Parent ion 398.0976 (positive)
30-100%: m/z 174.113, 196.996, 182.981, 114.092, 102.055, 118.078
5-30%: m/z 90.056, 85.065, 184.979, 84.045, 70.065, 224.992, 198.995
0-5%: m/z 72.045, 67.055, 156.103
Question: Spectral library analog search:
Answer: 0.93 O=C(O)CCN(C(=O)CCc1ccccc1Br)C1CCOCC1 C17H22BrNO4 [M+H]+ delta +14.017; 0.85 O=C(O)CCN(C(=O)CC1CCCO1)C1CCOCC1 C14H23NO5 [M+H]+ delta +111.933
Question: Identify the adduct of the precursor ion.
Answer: [M+H]+
Question: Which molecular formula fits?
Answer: C18H24BrNO4
Question: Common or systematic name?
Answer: 3-[3-(4-bromo-3-methylphenyl)-N-(oxan-4-yl)propanamido]propanoic acid
Question: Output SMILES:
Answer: c1c(CCC(=O)N(CCC(=O)O)C2CCOCC2)ccc(Br)c1C
Question: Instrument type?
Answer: Bruker timsTOF Pro 2
Question: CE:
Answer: 40 eV
